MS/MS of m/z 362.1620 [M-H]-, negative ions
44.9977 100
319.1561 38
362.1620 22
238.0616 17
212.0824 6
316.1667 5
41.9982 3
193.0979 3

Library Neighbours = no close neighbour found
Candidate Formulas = C20H21N5O2 (-0.7 ppm), C17H30FNO2S2 (-2.5 ppm), C13H27F2NO8 (-3.3 ppm); 27 CHNOPSFCl formulas within 5 ppm
Formula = C20H21N5O2
Fragments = 238.0616 C13H8N3O2-; 212.0824 C12H10N3O-; 41.9982 CNO-
Smiles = c1cc(NC(=O)c2cccc(NC(=O)c3cc(C(C)(C)C)[nH]n3)c2)ccn1
Instrument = Orbitrap ID-X
Collision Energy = 30% (normalized)
